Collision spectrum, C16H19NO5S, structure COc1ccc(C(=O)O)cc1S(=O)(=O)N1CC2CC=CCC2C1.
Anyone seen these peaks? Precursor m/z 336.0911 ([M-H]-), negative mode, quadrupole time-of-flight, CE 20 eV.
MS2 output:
121.029 | 0.02 (C7H5O2-); 170.004 | 0.04 (C7H6O3S-); 186.059 | 0.61 (C8H12NO2S-); 260.075 | 0.07 (C14H14NO2S-); 262.091 | 0.05 (C14H16NO2S-); 292.102 | 0.67 (C15H18NO3S-); 336.091 | 1.00 (C16H18NO5S-)
